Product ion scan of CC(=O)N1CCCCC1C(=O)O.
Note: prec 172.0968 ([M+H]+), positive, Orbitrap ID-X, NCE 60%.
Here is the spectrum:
LARGE [above 30% of base peak] at m/z 84.0804 [C5H10N+].
MEDIUM [5-30%] at m/z 43.0177 [C2H3O+]	56.0492 [C3H6N+].
SMALL [below 5%] at m/z 55.0540 [C4H7+].
